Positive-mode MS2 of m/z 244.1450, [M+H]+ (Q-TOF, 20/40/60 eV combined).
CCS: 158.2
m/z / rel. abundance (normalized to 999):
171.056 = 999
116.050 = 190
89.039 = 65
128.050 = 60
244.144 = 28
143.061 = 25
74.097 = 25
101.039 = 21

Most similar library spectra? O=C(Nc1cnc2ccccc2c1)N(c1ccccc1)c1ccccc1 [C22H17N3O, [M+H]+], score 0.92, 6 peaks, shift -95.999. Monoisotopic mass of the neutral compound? 243.1372. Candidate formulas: C14H17N3O (+2.3 ppm), C12H22NO2P (-4.5 ppm), C13H22ClNO (-5.2 ppm), C7H14FN9 (+8.7 ppm); 8 CHNOPSFCl formulas within 10 ppm. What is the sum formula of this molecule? C14H17N3O. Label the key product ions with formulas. 171.056 C10H7N2O+; 128.050 C9H6N+. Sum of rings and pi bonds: 8. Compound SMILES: CCN(CC)C(=O)Nc1cnc2ccccc2c1.
